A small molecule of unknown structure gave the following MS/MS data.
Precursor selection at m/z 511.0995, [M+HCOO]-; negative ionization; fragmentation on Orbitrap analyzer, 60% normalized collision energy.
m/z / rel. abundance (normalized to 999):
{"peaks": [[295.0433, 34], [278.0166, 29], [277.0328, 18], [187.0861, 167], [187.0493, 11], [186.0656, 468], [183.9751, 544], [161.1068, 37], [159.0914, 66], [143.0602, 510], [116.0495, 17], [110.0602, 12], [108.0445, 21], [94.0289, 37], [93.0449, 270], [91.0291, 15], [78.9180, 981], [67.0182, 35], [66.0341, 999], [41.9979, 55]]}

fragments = 41.9979 CNO-
diagnostic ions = 41.9979 = cyanate
formula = C23H23BrN4O2
smiles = Cc1cc(Br)ccc1NC(=O)C1CCN(C(=O)c2cccn2-c2cccnc2)CC1
name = N-(4-BROMO-2-METHYLPHENYL)-1-[1-(PYRIDIN-3-YL)-1H-PYRROLE-2-CARBONYL]PIPERIDINE-4-CARBOXAMIDE
